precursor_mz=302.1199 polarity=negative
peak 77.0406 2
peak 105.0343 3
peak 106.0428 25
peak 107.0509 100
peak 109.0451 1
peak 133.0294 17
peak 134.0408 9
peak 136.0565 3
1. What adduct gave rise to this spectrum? [M-H]-
2. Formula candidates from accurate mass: C17H18FNO3 (+0.3 ppm), C9H17N7O5 (-6.4 ppm), C11H20F3NO5 (-7.2 ppm); 36 CHNOPSFCl formulas within 10 ppm
3. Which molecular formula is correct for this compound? C17H18FNO3
4. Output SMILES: COC(CNC(=O)Cc1ccccc1O)c1ccc(F)cc1
5. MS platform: Bruker timsTOF Pro 2
6. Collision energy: 60 eV
7. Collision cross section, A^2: 168.2
